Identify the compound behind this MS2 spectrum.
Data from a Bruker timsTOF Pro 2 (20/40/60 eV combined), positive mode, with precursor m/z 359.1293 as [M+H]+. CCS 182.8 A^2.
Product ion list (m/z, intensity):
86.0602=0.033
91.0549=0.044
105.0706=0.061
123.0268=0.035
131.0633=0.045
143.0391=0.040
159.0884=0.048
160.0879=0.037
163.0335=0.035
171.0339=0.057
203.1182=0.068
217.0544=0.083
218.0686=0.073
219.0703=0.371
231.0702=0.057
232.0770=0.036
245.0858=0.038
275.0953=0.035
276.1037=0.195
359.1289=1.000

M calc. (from [M+H]+): 359.1293 - 1.0073 = 358.1220 Da
Considering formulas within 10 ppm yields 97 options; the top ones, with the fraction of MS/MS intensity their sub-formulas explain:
C14H23N4O3PS -2.3 ppm, 100%
C16H18N6O2S +2.3 ppm, 97%
C14H20FN4O4P +3.9 ppm, 98%
Equal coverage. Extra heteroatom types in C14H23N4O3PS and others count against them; C16H18N6O2S stands (+2.3 ppm, RDBE 11).
Fragment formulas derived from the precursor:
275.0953 C13H15N4OS+, loss of C3H4N2O
245.0858 C12H13N4S+, loss of C4H6N2O2
231.0702 C11H11N4S+, loss of C5H8N2O2
219.0703 C10H11N4S+, loss of C6H8N2O2
217.0544 C10H9N4S+, loss of C6H10N2O2
160.0879 C9H10N3+, loss of C7H9N3O2S
91.0549 C7H7+, loss of C9H12N6O2S
In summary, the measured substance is Cc1ccc(-n2c(SCc3ncon3)nnc2N2CCOCC2)cc1, of composition C16H18N6O2S.
